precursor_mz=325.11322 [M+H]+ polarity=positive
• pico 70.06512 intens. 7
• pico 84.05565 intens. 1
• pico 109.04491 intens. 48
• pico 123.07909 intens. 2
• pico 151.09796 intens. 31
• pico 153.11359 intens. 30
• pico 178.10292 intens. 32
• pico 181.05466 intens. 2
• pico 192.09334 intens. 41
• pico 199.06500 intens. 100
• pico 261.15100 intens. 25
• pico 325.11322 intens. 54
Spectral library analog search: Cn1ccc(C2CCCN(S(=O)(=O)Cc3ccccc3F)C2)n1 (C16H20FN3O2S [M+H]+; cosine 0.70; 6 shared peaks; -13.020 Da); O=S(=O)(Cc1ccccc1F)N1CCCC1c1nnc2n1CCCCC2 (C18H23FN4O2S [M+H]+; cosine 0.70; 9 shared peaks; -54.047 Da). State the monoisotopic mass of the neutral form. 324.1056. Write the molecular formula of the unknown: C14H17FN4O2S. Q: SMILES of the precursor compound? Cc1nc(C2CCCN2S(=O)(=O)Cc2cccc(F)c2)n[nH]1. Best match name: 3-{1-[(3-FLUOROPHENYL)METHANESULFONYL]PYRROLIDIN-2-YL}-5-METHYL-4H-1,2,4-TRIAZOLE. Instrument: Orbitrap ID-X. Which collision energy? 20% (normalized).
